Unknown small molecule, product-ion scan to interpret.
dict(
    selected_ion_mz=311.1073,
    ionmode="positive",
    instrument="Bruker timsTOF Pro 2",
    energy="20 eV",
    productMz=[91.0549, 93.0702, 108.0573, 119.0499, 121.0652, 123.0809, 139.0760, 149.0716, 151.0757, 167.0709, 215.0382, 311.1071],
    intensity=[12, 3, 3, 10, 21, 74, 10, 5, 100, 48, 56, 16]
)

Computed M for [M+H]+: 311.1073 - 1.0073 = 310.1000
57 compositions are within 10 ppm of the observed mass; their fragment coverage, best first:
C9H13F3N6O3 -0.3 ppm, 100%
C12H12F2N6O2 +3.4 ppm, 100%
C14H18N2O4S +4.2 ppm, 100%
No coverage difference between C14H18N2O4S and C9H13F3N6O3 was observed; formula = C14H18N2O4S (+4.2 ppm, RDBE 7).
Proposed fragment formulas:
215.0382 C9H11O4S+, loss of C5H8N2
151.0757 C9H11O2+, loss of C5H8N2O2S
139.0760 C8H11O2+, loss of C6H8N2O2S
123.0809 C8H11O+, loss of C6H8N2O3S
121.0652 C8H9O+, loss of C6H10N2O3S
119.0499 C8H7O+, loss of C6H12N2O3S
91.0549 C7H7+, loss of C7H12N2O4S
Annotation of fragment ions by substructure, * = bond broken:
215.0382 *S(=O)(=O)c1cc(OC)c(C)cc1OC
151.0757 *c1cc(OC)c(C)cc1OC
Formula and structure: C14H18N2O4S; c1(C)cc(OC)c(S(=O)(=O)n2nc(C)cc2C)cc1OC
